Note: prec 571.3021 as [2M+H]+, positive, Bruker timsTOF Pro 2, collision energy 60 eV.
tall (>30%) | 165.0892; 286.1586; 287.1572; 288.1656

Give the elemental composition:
C16H19N3O2
